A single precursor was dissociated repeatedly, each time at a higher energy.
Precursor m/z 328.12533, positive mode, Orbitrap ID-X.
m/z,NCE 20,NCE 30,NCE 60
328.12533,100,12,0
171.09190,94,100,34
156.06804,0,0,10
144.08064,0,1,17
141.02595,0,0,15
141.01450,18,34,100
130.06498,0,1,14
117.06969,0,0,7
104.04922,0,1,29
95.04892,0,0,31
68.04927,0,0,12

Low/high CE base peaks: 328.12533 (C18H16F2N3O+) / 141.01450 (C7H3F2O+).
Adduct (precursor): [M+H]+. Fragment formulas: 171.09190 C11H11N2+; 141.01450 C7H3F2O+. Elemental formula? C18H15F2N3O. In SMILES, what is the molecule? O=C(NCCc1cnn(-c2ccccc2)c1)c1cccc(F)c1F. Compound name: 2,3-difluoro-N-[2-(1-phenyl-1H-pyrazol-4-yl)ethyl]benzamide.
